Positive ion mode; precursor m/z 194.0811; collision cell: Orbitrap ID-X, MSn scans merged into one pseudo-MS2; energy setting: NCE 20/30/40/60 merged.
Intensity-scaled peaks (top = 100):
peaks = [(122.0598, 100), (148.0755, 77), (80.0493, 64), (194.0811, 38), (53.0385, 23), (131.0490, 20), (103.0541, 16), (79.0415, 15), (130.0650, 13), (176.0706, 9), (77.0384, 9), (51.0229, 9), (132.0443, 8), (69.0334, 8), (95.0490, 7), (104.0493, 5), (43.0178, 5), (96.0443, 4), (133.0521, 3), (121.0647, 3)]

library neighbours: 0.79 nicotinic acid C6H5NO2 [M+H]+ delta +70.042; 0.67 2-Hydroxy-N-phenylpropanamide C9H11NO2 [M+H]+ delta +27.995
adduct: [M+H]+
candidate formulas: C10H11NO3 (-0.4 ppm), C8H13F2NS (+0.8 ppm), C5H12ClN5O (+4.1 ppm)
formula: C10H11NO3
groups: carboxylic acid; alcohol; pyridine
smiles: O=C(O)C1CC(O)(c2cccnc2)C1
